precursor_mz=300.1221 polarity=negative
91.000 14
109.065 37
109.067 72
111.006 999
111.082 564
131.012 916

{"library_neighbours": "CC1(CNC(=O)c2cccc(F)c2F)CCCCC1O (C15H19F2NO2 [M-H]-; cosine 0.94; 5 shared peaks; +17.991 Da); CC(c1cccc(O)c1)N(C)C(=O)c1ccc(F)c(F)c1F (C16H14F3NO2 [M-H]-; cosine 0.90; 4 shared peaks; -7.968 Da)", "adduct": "[M-H]-", "formula": "C15H18F3NO2", "precursor_ion": "C15H17F3NO2-", "fragments": "131.012 C6H2F3-; 111.082 C7H11O-; 111.006 C6HF2-; 109.065 C7H9O-", "smiles": "CC1(CNC(=O)c2c(F)cc(F)cc2F)CCCCC1O", "instrument": "Bruker timsTOF Pro 2", "collision_energy": "40 eV", "ccs": "167.8"}
